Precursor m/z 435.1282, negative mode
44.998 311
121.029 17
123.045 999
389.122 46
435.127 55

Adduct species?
[M+HCOO]-
Determine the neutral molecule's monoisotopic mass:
390.1315
Molecular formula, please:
C20H22O8
What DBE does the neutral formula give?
10
NP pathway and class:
Shikimates and Phenylpropanoids > Phenolic acids (C6-C1) > Simple phenolic acids
Connectivity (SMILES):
O=C(OCC1OC(Oc2ccccc2CO)C(O)C(O)C1O)c1ccccc1
Identity:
Populin
Which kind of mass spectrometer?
Orbitrap ID-X
Collision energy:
15% (normalized)
